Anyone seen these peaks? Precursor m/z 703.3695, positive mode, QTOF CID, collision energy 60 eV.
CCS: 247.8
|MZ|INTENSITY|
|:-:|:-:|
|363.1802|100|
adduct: [2M+Na]+
neutral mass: 340.1899
formula: C19H24N4O2
fragments: 363.1802 C19H24N4NaO2+
